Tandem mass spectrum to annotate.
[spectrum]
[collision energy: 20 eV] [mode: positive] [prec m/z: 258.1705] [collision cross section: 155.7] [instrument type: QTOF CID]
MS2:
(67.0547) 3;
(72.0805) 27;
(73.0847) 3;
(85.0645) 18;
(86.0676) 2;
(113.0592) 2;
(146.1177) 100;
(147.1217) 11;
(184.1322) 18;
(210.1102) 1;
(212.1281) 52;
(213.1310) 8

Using [M+H]+, the arithmetic 258.1705 - 1.0073 gives 257.1632 Da for M.
10 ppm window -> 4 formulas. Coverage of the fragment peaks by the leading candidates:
C13H23NO4 +2.0 ppm, 90%
C14H19N5 -3.2 ppm, 20%
C14H24FNS +7.3 ppm, 17%
C11H20FN5O -7.6 ppm, 90%
Parsimony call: C13H23NO4 (+2.0 ppm, RDBE 3) beats C11H20FN5O, which covers the fragments equally but needs more heteroatom kinds.
What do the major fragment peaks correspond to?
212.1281 C11H18NO3+, loss of ethanol (C2H6O)
184.1322 C10H18NO2+, loss of C3H6O2 (methyl acetate or propionic acid)
146.1177 C7H16NO2+, loss of C6H8O2
85.0645 C5H9O+, loss of C8H15NO3
72.0805 C4H10N+, loss of C9H14O4
Fragment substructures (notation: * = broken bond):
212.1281 *C(=O)C(C)(C)N(C)C(=O)C1CCOCC1
184.1322 *C(C)(C)N(C)C(=O)C1CCOCC1
146.1177 *N(C)C(C)(C)C(=O)OCC
85.0645 *C1CCOCC1
Verdict: CCOC(=O)C(C)(C)N(C)C(=O)C1CCOCC1 (formula C13H23NO4).
